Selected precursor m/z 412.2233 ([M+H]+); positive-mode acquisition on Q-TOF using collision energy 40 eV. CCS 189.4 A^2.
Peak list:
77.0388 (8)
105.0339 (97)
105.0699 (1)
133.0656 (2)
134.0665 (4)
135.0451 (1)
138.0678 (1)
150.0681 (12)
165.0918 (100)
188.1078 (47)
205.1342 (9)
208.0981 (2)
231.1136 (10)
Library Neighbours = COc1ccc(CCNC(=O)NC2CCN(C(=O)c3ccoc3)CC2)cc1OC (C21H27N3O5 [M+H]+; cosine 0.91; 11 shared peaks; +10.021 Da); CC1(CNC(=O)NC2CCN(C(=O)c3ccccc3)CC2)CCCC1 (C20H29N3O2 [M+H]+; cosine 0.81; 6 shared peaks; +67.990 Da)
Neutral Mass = 411.2158
Formula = C23H29N3O4
Fragments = 188.1078 C12H14NO+; 165.0918 C10H13O2+; 105.0339 C7H5O+
Diagnostic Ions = 105.0339 = benzoyl, 77.0388 = phenyl
Smiles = COc1ccc(CCNC(=O)NC2CCN(C(=O)c3ccccc3)CC2)cc1OC
